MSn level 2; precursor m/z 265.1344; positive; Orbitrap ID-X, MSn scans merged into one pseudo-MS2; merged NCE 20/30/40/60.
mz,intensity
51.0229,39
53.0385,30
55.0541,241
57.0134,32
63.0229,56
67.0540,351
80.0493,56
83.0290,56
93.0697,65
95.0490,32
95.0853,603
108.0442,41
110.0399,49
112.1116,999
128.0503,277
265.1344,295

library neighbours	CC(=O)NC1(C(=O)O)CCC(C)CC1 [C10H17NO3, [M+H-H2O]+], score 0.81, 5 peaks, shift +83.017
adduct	[M+H]+
candidate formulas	C14H17FN2O2 (-1.1 ppm), C9H18ClFN6 (+2.2 ppm), C15H21O2P (-3.0 ppm), C17H16N2O (+3.3 ppm), C16H21ClO (-3.7 ppm); 8 CHNOPSFCl formulas within 5 ppm
formula	C14H17FN2O2
fragments	112.1116 C7H14N+; 95.0853 C7H11+; 93.0697 C7H9+; 67.0540 C5H7+; 55.0541 C4H7+
smiles	OC1(CNc2nc3c(F)cccc3o2)CCCCC1
name	1-{[(4-fluoro-1,3-benzoxazol-2-yl)amino]methyl}cyclohexan-1-ol
